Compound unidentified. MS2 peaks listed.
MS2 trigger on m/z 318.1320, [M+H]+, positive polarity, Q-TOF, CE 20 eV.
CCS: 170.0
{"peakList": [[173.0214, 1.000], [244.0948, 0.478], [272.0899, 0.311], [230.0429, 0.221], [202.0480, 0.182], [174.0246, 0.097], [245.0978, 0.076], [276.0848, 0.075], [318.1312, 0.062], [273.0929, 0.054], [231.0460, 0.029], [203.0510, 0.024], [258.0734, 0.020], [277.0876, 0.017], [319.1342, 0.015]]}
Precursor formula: C15H19F3NO3+
Give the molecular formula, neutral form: C15H18F3NO3
Compute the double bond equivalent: 6
Please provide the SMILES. CCOC(=O)CN(C(=O)c1ccc(C(F)(F)F)cc1)C(C)C
